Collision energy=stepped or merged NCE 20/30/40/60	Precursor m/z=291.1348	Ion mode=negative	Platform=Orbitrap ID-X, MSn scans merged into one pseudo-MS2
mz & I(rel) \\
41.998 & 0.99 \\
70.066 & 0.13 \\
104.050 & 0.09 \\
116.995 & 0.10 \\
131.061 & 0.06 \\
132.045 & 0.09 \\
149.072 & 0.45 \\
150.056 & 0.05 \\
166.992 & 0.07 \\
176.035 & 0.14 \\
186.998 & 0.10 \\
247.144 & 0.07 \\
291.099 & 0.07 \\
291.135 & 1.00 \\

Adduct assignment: [M-H]-. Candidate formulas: C15H20N2O4 (-0.8 ppm), C10H21ClN6O2 (+2.1 ppm), C9H21N6O3P (+2.7 ppm); 11 CHNOPSFCl formulas within 5 ppm. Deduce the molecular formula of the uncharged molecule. C15H20N2O4. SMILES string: CC1CC(NC(=O)NCc2cccc(C(=O)O)c2)C(C)O1.
